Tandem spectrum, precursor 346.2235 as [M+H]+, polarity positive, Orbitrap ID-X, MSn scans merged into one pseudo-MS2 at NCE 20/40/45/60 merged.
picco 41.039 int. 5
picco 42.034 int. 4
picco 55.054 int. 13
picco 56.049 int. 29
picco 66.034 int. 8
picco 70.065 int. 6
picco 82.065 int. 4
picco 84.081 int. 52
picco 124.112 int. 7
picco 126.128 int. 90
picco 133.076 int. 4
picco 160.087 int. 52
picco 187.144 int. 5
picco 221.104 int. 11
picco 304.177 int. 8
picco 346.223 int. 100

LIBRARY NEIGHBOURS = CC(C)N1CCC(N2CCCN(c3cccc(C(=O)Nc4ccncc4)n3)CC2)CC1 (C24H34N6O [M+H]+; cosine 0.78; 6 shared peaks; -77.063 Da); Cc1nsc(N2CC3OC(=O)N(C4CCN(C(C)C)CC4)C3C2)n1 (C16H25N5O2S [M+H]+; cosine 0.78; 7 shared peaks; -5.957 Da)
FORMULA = C18H27N5O2
FRAGMENTS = 304.177 C15H22N5O2+; 221.104 C10H13N4O2+; 160.087 C9H10N3+; 126.128 C8H16N+; 84.081 C5H10N+; 66.034 C4H4N+; 56.049 C3H6N+; 55.054 C4H7+
SMILES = Cc1cc(N2CC3OC(=O)N(C4CCN(C(C)C)CC4)C3C2)ncn1
